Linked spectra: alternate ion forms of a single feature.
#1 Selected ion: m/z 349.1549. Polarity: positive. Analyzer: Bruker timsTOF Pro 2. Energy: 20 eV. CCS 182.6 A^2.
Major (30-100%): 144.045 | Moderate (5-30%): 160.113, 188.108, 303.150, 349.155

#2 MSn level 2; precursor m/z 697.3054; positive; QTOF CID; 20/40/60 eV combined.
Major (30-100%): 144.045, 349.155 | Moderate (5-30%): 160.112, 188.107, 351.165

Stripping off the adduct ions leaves 348.1476 from 349.1549 as [M+H]+, 348.1491 from 697.3054 as [2M+H]+.
formula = C21H20N2O3
fragments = from the [2M+H]+ precursor, 349.155 C21H21N2O3+, 188.107 C12H14NO+, 160.112 C11H14N+, 144.045 C9H6NO+
smiles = O=C(c1cccc2cc[nH]c12)N1CCC(C(=O)O)(c2ccccc2)CC1
name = 1-(1H-indole-7-carbonyl)-4-phenylpiperidine-4-carboxylic acid
